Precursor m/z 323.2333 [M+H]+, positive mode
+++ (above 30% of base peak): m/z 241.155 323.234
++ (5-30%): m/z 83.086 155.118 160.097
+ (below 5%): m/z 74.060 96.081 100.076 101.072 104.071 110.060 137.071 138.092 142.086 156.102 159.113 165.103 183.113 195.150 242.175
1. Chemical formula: C18H30N2O3
2. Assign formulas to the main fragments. 241.155 C12H21N2O3+, 165.103 C9H13N2O+, 155.118 C8H15N2O+, 83.086 C6H11+, 74.060 C3H8NO+
3. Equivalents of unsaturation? 5
4. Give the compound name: N-{1-[2-(cyclohexyloxy)butanoyl]azetidin-3-yl}cyclobutanecarboxamide
5. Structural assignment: CCC(OC1CCCCC1)C(=O)N1CC(NC(=O)C2CCC2)C1
6. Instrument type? Bruker timsTOF Pro 2
7. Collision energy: stepped 20/40/60 eV
8. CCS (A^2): 187.6
